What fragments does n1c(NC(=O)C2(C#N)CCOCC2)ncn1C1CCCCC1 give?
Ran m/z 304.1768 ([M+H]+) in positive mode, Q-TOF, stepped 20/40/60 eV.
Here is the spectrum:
#Mass,Rel. Int.,ion
80.0498,165,C5H6N+
82.0654,59,C5H8N+
97.0512,50,C3H5N4+
109.0764,44,C6H9N2+
110.0602,100,C6H8NO+
111.0304,287,C3H3N4O+
160.0620,55,C7H6N5+
164.0935,136,C7H10N5+
222.0990,999,C9H12N5O2+
304.1771,725,C15H22N5O2+
